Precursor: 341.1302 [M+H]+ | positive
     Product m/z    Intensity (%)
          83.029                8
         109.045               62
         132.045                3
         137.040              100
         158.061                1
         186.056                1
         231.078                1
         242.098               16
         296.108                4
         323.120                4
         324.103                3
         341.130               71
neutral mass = 340.1223
candidate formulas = C19H17FN2O3 (+1.8 ppm), C18H22ClFO3 (-3.6 ppm), C16H21FN2O3S (-8.1 ppm), C15H13FN8O (+9.7 ppm); 70 CHNOPSFCl formulas within 10 ppm
formula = C19H17FN2O3
neutral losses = H2O (water) to 323.120; CH3NO (formamide (or NH3 + CO)) to 296.108
groups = amide, imide, benzene ring, aryl fluoride
smiles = Cc1ccc(F)cc1C(=O)Nc1ccc(CC2CC(=O)NC2=O)cc1
instrument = Bruker timsTOF Pro 2
collision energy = 20/40/60 eV combined
ccs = 176.3
